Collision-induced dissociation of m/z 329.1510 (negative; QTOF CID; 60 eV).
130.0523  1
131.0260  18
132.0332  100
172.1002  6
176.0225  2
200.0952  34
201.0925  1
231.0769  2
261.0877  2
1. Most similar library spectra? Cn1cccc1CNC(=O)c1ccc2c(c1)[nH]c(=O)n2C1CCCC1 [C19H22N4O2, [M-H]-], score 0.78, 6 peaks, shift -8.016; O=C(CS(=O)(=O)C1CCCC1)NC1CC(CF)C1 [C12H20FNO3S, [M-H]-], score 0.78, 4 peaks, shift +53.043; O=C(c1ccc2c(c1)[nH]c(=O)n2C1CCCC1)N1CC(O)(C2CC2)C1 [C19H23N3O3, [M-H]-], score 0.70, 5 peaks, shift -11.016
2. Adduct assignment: [M-H]-
3. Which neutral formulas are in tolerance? C18H22N2O4 (+1.0 ppm), C19H23FN2S (+5.1 ppm), C11H27N2O7P (+8.1 ppm), C10H23FN4O7 (+9.7 ppm); 48 CHNOPSFCl formulas within 10 ppm
4. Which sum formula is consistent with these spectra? C18H22N2O4
5. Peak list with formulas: 132.0332 C7H4N2O-; 131.0260 C7H3N2O-
6. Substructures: ester; benzene ring; imidazole
7. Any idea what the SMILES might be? CC1(COC(=O)c2ccc3c(c2)[nH]c(=O)n3C2CCCC2)COC1
8. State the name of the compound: (3-methyloxetan-3-yl)methyl 1-cyclopentyl-2-oxo-2,3-dihydro-1H-1,3-benzodiazole-5-carboxylate
